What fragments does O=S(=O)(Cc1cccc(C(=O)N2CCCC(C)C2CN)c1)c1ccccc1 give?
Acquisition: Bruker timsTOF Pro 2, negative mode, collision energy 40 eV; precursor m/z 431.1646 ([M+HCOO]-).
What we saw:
141.002:29 153.103:7 231.049:5 244.158:21 319.177:2 321.197:11 385.159:100
